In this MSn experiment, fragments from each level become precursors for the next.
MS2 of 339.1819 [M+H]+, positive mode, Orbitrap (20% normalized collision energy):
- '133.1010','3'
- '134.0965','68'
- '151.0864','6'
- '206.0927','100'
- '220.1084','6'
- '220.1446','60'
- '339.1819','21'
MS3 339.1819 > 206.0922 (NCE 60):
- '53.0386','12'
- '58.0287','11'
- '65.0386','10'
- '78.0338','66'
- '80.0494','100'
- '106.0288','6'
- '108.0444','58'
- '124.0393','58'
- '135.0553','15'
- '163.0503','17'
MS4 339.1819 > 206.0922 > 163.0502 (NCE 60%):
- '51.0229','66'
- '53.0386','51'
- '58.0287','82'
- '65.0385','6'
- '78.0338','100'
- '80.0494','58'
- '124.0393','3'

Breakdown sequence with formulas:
C19H23N4O2+ -(C9H11N)-> C10H12N3O2+ -(C2H5N)-> C8H7N2O2+
1. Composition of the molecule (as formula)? C19H22N4O2
2. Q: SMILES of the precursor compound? CNC(=O)c1ccc(C(=O)N2CCN(C)CC2c2ccccc2)cn1
3. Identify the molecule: N-methyl-5-(4-methyl-2-phenylpiperazine-1-carbonyl)pyridine-2-carboxamide
